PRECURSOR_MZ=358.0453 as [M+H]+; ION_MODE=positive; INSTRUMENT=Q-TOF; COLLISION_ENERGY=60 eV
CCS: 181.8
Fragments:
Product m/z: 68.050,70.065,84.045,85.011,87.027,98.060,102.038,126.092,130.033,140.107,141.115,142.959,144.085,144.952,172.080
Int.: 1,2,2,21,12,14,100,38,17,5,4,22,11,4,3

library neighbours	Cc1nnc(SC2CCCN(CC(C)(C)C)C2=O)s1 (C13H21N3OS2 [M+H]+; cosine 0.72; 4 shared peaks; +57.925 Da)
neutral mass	357.0372
candidate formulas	C14H16ClN3O2S2 (+2.2 ppm), C10H15NO11S (+4.0 ppm), C12H15F3NO4PS (-8.8 ppm), C25H8ClN (+9.8 ppm); 137 CHNOPSFCl formulas within 10 ppm
formula	C14H16ClN3O2S2
fragments	126.092 C7H12NO+, 102.038 C4H8NS+, 85.011 C4H5S+
smiles	CC(C)N1CCCC(Sc2nnc(-c3ccc(Cl)s3)o2)C1=O
